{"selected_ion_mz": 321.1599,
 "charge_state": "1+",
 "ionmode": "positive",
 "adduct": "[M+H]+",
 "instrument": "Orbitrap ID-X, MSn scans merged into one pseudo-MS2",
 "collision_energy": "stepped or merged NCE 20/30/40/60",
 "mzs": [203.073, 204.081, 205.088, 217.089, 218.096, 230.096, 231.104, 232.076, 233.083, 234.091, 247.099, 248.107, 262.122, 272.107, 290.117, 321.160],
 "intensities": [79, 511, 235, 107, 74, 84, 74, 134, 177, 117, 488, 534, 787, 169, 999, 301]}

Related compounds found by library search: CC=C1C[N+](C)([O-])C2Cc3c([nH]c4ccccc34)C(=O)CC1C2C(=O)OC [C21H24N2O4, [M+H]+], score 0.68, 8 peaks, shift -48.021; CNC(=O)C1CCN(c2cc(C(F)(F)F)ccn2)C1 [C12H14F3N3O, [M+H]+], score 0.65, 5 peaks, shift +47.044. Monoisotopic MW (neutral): 320.1525. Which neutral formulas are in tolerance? C12H22ClFN6O (-0.4 ppm), C20H20N2O2 (+0.5 ppm), C15H21ClN6 (+3.1 ppm); 18 CHNOPSFCl formulas within 5 ppm. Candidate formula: C20H20N2O2. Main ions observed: 290.117 C19H16NO2+, 262.122 C18H16NO+, 248.107 C17H14NO+, 247.099 C17H13NO+, 204.081 C15H10N+. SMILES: c1ccc(OC)cc1-c1[nH]c2ccccc2c1C1CCC(=O)N1C.
